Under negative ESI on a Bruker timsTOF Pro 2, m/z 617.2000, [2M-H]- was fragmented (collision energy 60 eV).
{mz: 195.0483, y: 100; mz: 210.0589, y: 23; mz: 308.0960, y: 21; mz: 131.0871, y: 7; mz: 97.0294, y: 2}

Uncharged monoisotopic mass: 309.1035
Determine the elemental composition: C15H19NO4S
Which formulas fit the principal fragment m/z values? 308.0960 C15H18NO4S-, 210.0589 C10H12NO2S-, 195.0483 C10H11O2S-
Compound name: 2-(5,6,7,8-tetrahydronaphthalene-2-sulfonamido)pent-4-enoic acid
Predicted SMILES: C=CCC(NS(=O)(=O)c1ccc2c(c1)CCCC2)C(=O)O
